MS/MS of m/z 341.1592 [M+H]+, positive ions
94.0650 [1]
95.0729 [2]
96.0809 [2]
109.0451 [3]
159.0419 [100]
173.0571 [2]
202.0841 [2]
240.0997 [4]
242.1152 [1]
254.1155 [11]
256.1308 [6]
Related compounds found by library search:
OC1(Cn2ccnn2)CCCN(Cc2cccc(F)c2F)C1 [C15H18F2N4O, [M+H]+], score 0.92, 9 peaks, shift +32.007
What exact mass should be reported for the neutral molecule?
340.1511
Which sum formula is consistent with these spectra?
C16H19F3N4O
Elemental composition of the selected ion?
C16H20F3N4O+
What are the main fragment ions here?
256.1308 C14H17F3N+; 254.1155 C14H15F3N+; 240.0997 C13H13F3N+; 159.0419 C8H6F3+; 109.0451 C7H6F+
Detected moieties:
alcohol, tertiary amine, benzene ring, piperidine, trifluoromethyl
Any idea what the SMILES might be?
OC1(Cn2ccnn2)CCCN(Cc2cccc(C(F)(F)F)c2)C1
MS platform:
Bruker timsTOF Pro 2
CE:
40 eV
CCS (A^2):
173.8
